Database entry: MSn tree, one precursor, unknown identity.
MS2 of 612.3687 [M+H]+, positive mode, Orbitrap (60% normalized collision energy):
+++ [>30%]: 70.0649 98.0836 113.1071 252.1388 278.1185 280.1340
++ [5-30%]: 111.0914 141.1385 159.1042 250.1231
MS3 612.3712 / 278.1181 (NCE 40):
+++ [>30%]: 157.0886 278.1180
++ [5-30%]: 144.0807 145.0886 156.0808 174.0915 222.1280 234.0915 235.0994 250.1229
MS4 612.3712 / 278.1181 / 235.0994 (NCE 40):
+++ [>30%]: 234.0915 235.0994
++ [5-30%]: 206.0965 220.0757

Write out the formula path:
C37H47FN5O2+, minus C19H31FN4 gives C18H16NO2+, minus C2H3O gives C16H13NO+
Anyone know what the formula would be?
C37H46FN5O2
Resolved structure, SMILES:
Cc1c(C)n(CCCN2CCN(C)CC2)c2ccc(Oc3cccc(C(=O)N4CCN(CCc5ccc(F)cc5)CC4)c3)cc12
